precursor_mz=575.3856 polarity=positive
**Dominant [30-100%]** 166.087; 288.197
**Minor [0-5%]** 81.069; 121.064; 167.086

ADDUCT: [2M+H]+
NEUTRAL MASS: 287.1885
FORMULA: C18H25NO2
GROUPS: amide; methoxy; benzene ring
SMILES: COc1ccc(CC(=O)NC(C)C2CC3CCC2C3)cc1
INSTRUMENT: Bruker timsTOF Pro 2
COLLISION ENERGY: 40 eV
CCS: 256.8
